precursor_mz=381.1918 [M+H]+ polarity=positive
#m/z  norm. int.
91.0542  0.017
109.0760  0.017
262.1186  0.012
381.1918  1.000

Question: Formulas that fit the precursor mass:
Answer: C21H24N4O3 (-0.8 ppm), C15H25N8O2P (+1.9 ppm), C18H33FO3S2 (-2.6 ppm), C16H27F3N4OS (-3.3 ppm), C10H27ClF2N8O3 (-4.6 ppm); 34 CHNOPSFCl formulas within 5 ppm
Question: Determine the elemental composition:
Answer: C21H24N4O3
Question: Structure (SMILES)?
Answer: O=C(CCNC(=O)C1CC(=O)N(Cc2ccccc2)C1)NCc1cccnc1
Question: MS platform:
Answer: Orbitrap ID-X
Question: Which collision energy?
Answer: 15% (normalized)
